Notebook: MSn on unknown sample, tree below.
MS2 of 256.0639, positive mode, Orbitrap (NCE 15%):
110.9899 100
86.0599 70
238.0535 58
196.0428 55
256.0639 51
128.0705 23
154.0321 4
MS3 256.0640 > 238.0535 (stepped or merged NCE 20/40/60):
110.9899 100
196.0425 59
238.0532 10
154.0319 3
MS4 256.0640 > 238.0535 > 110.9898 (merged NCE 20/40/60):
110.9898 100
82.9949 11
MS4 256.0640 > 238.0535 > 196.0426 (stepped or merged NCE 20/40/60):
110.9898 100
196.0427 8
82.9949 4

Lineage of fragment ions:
C11H14NO4S+ -(H2O)-> C11H12NO3S+ -(C6H9NO2)-> C5H3OS+
C11H14NO4S+ -(H2O)-> C11H12NO3S+ -(C2H2O)-> C9H10NO2S+
Q: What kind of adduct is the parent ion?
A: [M+H]+
Q: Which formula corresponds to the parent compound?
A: C11H13NO4S
Q: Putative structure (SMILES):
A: O=C(O)CC1COCCN1C(=O)c1cccs1
